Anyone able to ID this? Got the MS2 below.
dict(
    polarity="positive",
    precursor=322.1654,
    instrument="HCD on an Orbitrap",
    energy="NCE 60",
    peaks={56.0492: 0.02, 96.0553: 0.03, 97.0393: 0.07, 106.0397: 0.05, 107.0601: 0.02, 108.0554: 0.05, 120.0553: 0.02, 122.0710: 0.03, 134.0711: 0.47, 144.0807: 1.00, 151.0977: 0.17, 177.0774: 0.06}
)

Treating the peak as [M+H]+ leaves a neutral of 322.1654 - 1.0073 = 321.1581 Da.
Formula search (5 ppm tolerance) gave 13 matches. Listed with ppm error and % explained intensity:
C18H27NS2 -1.1 ppm, 51%
C17H23NO5 +1.6 ppm, 51%
C18H19N5O -2.6 ppm, 97%
The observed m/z 134.0711 matches C7H8N3+, which is contained in C18H19N5O and absent from C18H27NS2.
C18H19N5O was retained as the molecular formula: -2.6 ppm, RDBE 12, best fragment agreement.
Interpretation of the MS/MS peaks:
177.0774 C8H9N4O+, loss of C10H11N
151.0977 C7H11N4+, loss of C11H9NO
144.0807 C10H10N+, loss of C8H10N4O
134.0711 C7H8N3+, loss of C11H12N2O
108.0554 C5H6N3+, loss of C13H14N2O
106.0397 C5H4N3+, loss of C13H16N2O
97.0393 C4H5N2O+, loss of C14H15N3
96.0553 C4H6N3+, loss of C14H14N2O
All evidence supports C18H19N5O with the connectivity Cn1cc(CC(=O)N2CC(Nc3ncccn3)C2)c2ccccc21.
